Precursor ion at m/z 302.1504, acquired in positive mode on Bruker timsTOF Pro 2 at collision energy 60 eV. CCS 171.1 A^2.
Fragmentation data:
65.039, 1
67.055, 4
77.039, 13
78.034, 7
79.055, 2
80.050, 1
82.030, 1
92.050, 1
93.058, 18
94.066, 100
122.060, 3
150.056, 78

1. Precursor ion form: [M+H]+
2. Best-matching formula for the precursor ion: C16H20N3O3+
3. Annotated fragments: 150.056 C8H8NO2+, 94.066 C6H8N+, 93.058 C6H7N+
4. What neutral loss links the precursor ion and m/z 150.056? C8H12N2O
5. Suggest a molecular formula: C16H19N3O3
6. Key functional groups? amide, pyridine
7. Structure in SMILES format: Cc1cc(C)c(C(=O)NCc2noc3c2CCCC3)c(=O)[nH]1
8. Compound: 4,6-dimethyl-2-oxo-N-[(4,5,6,7-tetrahydro-1,2-benzoxazol-3-yl)methyl]-1,2-dihydropyridine-3-carboxamide
